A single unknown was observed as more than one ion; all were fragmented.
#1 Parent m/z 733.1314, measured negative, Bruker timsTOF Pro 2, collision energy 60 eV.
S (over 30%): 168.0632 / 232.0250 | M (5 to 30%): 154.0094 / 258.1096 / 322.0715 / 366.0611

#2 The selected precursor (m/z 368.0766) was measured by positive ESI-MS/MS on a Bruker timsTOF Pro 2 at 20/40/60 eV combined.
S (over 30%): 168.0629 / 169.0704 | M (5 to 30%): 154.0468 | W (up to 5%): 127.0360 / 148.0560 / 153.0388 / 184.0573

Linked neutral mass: 367.0693 from 733.1314 as [2M-H]-, 367.0693 from 368.0766 as [M+H]+
Anyone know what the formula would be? C17H15F2NO4S. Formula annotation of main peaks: from the [M+H]+ precursor, 168.0629 C9H8F2N+, 154.0468 C8H6F2N+. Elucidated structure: Cc1ccc(S(=O)(=O)N2CCCc3c(F)cc(F)cc32)cc1C(=O)O.
